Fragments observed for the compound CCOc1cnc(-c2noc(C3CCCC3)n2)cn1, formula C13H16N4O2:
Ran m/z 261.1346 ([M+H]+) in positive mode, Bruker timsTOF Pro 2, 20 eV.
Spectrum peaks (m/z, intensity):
mz,intensity,formula
69.0705,929,C5H9+
97.0652,344,
137.0461,138,C5H5N4O+
165.0774,999,C7H9N4O+
233.1039,29,C11H13N4O2+
261.1348,789,C13H17N4O2+
